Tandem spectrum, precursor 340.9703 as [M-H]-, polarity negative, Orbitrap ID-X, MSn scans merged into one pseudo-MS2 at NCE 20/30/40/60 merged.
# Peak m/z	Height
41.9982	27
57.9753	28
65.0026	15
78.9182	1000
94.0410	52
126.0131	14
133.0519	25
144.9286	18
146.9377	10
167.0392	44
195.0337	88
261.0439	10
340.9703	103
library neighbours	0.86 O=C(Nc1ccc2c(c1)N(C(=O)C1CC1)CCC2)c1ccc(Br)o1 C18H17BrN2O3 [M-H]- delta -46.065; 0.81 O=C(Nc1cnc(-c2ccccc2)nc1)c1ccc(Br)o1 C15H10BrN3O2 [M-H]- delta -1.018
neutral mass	341.9786
formula	C11H11BrN4O2S
fragments	195.0337 C7H7N4OS-, 167.0392 C6H7N4S-, 78.9182 Br-
smiles	Cc1nnc(N2CC(NC(=O)c3ccc(Br)o3)C2)s1
name	5-Bromo-N-[1-(5-methyl-1,3,4-thiadiazol-2-yl)azetidin-3-yl]furan-2-carboxamide
